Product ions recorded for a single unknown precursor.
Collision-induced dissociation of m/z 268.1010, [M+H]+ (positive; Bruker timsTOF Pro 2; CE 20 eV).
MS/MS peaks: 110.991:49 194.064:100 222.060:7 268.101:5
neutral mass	267.0929
precursor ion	C13H18NO3S+
fragments	222.060 C11H12NO2S+, 194.064 C10H12NOS+, 110.991 C5H3OS+
formula	C13H17NO3S
smiles	O=C(OCC)C1(C)CCCN1C(=O)c1cccs1
name	ethyl 2-methyl-1-(thiophene-2-carbonyl)pyrrolidine-2-carboxylate
